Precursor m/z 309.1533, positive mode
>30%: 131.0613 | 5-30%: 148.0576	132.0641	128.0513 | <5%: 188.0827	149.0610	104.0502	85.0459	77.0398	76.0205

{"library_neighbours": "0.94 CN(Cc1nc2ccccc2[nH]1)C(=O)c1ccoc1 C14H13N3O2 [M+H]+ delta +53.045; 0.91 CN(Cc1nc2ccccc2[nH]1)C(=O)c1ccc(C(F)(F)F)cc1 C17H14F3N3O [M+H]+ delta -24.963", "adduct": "[M+H]+", "formula": "C15H18F2N4O", "smiles": "CN(Cc1nc2ccccc2[nH]1)C(=O)N1CCC(F)(F)CC1", "instrument": "Bruker timsTOF Pro 2", "collision_energy": "40 eV", "ccs": "172.4"}
